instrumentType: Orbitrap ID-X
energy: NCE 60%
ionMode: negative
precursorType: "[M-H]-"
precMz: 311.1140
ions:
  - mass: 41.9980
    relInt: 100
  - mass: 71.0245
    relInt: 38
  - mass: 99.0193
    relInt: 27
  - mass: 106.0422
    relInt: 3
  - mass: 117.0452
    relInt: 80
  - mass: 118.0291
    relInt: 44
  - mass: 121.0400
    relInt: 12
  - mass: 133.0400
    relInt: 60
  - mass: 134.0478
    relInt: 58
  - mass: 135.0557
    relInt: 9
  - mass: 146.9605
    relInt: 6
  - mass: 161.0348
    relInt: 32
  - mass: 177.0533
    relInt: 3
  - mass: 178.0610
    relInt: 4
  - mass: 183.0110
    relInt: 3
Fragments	161.0348 C8H5N2O2-; 134.0478 C7H6N2O-; 133.0400 C7H5N2O-; 118.0291 C7H4NO-; 117.0452 C7H5N2-; 99.0193 C3H3N2O2-; 71.0245 C2H3N2O-; 41.9980 CNO-
Formula	C16H16N4O3
Groups	amide; methoxy; benzene ring; pyridine
Smiles	COc1ccc(C=NNC(=O)CNC(=O)c2ccncc2)cc1
Name	N-{2-[2-(4-methoxybenzylidene)hydrazino]-2-oxoethyl}isonicotinamide
